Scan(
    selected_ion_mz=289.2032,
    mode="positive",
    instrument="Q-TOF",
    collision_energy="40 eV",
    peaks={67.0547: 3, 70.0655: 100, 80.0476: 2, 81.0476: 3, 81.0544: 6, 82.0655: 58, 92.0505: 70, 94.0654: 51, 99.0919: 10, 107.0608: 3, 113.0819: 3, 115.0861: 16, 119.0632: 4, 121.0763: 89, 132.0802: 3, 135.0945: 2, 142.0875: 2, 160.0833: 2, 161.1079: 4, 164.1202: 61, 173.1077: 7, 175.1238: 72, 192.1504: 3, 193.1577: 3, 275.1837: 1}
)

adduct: [M+H]+
precursor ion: C16H25N4O+
diagnostic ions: 70.0655 = pyrrolinium (proline/pyrrolidine immonium)
formula: C16H24N4O
rdbe: 7
smiles: c1ccc(CN2CCC(NC(=O)C3CCCN3)CC2)cn1
